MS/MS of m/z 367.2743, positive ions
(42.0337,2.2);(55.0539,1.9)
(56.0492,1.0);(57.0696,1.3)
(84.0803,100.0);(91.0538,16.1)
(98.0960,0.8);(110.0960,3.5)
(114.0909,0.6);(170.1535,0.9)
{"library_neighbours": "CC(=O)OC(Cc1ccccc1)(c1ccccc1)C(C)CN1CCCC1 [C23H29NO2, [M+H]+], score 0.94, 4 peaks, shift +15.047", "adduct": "[M+H]+", "neutral_mass": "366.2671", "candidate_formulas": "C24H34N2O (-0.2 ppm), C14H32F2N8O (+0.8 ppm), C16H36ClFN6 (-1.0 ppm), C21H35FN2O2 (-3.4 ppm); 8 CHNOPSFCl formulas within 5 ppm", "formula": "C24H34N2O", "diagnostic_ions": "91.0538 = benzyl/tropylium", "name": "bepridil", "smiles": "CC(C)COCC(CN(Cc1ccccc1)c1ccccc1)N1CCCC1", "instrument": "Orbitrap ID-X", "collision_energy": "NCE 60%"}
